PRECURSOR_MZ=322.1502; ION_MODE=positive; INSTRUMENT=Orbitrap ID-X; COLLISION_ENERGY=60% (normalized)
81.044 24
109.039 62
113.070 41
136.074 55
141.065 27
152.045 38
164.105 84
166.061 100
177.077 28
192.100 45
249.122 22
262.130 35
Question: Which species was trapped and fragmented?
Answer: [M+H]+
Question: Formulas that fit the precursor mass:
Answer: C11H23ClF3N3O2 (-0.5 ppm), C14H27NO3S2 (-1.0 ppm), C9H19F4N5O3 (+1.6 ppm), C13H23NO8 (+1.7 ppm), C14H19N5O4 (-2.4 ppm); 13 CHNOPSFCl formulas within 5 ppm
Question: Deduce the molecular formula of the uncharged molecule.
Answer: C14H19N5O4
Question: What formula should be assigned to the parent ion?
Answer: C14H20N5O4+
Question: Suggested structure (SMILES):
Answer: COC(=O)Cn1c(N2CCCC2)nc2c1c(=O)n(C)c(=O)n2C
